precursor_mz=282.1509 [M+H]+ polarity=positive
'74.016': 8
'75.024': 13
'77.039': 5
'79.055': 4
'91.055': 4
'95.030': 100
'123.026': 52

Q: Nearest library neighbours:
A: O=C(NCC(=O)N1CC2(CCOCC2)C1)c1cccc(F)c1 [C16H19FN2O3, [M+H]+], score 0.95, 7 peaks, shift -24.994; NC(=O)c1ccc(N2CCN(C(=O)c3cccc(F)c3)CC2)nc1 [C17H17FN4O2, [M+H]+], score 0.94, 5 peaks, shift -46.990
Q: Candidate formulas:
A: C8H20FN7OS (+0.8 ppm), C12H21F2NO4 (-0.9 ppm), C15H20FNO3 (+3.2 ppm), C8H17F2N7O2 (+8.7 ppm), C12H24FNO3S (-8.8 ppm); 17 CHNOPSFCl formulas within 10 ppm
Q: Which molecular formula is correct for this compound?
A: C15H20FNO3
Q: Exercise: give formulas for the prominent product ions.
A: 123.026 C7H4FO+; 95.030 C6H4F+
Q: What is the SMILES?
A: O=C(NC(CCO)C1CCOCC1)c1ccc(F)cc1
Q: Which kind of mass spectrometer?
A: Bruker timsTOF Pro 2
Q: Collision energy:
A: 60 eV
Q: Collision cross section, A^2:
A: 163.1
